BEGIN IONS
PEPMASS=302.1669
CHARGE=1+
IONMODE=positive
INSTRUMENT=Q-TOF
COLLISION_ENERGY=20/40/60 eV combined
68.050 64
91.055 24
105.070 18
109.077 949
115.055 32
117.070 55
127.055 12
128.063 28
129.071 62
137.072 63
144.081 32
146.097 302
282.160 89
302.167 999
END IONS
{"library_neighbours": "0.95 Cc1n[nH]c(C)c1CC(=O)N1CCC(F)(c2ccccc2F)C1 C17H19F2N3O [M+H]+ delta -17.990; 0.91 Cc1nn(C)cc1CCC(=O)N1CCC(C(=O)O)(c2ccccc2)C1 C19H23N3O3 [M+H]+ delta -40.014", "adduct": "[M+H]+", "neutral_mass": "301.1590", "formula": "C17H20FN3O", "fragments": "282.160 C17H20N3O+; 137.072 C7H9N2O+; 117.070 C9H9+; 115.055 C6H8FO+; 68.050 C4H6N+", "rdbe": "9", "groups": "amide, benzene ring, pyrrolidine, pyrazole", "smiles": "Cc1n[nH]c(C)c1CC(=O)N1CCC(F)(c2ccccc2)C1"}
